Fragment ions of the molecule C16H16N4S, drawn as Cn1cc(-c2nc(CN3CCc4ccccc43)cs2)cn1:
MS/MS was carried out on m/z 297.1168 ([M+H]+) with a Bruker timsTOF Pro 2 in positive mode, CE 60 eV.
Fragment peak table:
#1 108.0559 | 100
#2 70.9951 | 53
#3 118.0652 | 22
#4 135.0672 | 12
#5 91.0540 | 8
#6 162.0133 | 6
#7 132.0810 | 6
#8 117.0579 | 4
#9 98.0600 | 4
#10 178.0425 | 4
#11 107.0604 | 3
